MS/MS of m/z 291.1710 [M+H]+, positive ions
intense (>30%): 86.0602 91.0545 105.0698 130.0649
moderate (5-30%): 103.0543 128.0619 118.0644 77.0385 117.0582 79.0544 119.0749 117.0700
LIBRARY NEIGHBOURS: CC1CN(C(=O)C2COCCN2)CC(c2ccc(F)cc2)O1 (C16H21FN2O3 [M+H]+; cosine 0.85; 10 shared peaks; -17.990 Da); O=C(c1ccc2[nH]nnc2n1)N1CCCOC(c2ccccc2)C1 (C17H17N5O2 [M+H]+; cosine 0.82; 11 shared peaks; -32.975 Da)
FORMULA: C16H22N2O3
SMILES: CC1CN(C(=O)C2CNCCO2)CC(c2ccccc2)O1
INSTRUMENT: Bruker timsTOF Pro 2
COLLISION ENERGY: 60 eV
CCS: 175.6
